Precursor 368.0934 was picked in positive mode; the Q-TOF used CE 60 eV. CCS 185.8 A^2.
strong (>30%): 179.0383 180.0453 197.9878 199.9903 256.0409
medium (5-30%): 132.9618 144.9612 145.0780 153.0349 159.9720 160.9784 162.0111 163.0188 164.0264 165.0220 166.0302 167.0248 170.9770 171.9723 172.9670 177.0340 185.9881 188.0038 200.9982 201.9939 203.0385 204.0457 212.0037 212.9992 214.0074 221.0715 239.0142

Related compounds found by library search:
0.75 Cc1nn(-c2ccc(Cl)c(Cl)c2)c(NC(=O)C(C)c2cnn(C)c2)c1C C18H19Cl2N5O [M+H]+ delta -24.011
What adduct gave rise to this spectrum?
[M+H]+
Give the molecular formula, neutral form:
C17H19Cl2N3O2
Assign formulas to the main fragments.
256.0409 C11H12Cl2N3+, 239.0142 C11H9Cl2N2+, 144.9612 C6H3Cl2+
Putative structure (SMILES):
Cc1nn(-c2ccc(Cl)c(Cl)c2)c(NC(=O)C2CCOCC2)c1C
